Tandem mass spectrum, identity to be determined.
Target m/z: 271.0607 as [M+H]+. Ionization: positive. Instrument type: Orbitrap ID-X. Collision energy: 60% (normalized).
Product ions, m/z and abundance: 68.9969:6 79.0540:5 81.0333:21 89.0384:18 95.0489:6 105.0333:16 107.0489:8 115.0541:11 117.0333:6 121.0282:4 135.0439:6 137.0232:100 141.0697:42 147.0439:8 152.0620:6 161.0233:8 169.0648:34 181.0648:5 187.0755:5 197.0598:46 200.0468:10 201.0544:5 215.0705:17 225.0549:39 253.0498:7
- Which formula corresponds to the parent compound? C15H10O5
- Name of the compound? Sulfuretin
- Deduced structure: O=C1C(=Cc2ccc(O)c(O)c2)Oc2cc(O)ccc21
